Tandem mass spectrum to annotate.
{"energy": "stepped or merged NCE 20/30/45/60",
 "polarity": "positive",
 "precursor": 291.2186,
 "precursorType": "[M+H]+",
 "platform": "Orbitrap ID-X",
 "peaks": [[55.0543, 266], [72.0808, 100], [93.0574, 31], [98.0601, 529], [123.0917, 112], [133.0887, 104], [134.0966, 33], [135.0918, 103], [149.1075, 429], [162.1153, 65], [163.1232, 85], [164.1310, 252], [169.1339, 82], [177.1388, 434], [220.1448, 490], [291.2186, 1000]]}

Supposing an [M+H]+ ion, M works out to 291.2186 - 1.0073 = 290.2113 Da.
Of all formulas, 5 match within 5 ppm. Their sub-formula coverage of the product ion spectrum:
C13H27FN4O2 -1.7 ppm, 36%
C16H26N4O +2.3 ppm, 100%
C14H31N2O2P -3.4 ppm, 31%
C16H34S2 +3.9 ppm, 9%
C15H31ClN2O -4.0 ppm, 12%
Top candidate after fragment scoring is C16H26N4O at +2.3 ppm with RDBE 6.
Observed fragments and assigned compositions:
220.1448 C12H18N3O+, loss of pyrrolidine (C4H9N)
177.1388 C11H17N2+, loss of C5H10N2O
149.1075 C9H13N2+, loss of C7H14N2O
98.0601 C5H8NO+, loss of C11H19N3
55.0543 C4H7+, loss of C12H20N4O
Which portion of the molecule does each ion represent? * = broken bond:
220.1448 *C(=O)NCC(C)(C)c1ccc(N(C)C)nc1
177.1388 *CC(C)(C)c1ccc(N(C)C)nc1
98.0601 *C(=O)N1CCCC1
The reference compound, CN(C)c1ccc(C(C)(C)CNC(=O)N2CCCC2)cn1, has the formula C16H26N4O.
